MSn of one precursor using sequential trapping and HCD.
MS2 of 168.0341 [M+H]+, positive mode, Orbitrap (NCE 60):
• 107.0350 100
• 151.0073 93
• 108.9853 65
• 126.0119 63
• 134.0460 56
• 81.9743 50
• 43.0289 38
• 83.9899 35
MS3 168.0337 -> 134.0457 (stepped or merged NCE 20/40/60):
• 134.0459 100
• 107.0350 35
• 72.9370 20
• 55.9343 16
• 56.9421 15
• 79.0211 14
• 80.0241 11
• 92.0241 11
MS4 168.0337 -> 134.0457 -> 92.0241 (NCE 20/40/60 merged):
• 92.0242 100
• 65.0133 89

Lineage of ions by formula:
C5H6N5S+ -(H2S)-> C5H4N5+ -(CH2N2)-> C4H2N3+
1. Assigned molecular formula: C5H5N5S
2. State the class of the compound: Imidazopyrimidines / Purines and purine derivatives
3. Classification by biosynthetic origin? Alkaloids / Pseudoalkaloids
4. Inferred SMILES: Nc1nc(S)c2[nH]cnc2n1
5. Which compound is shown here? 6-Thioguanine
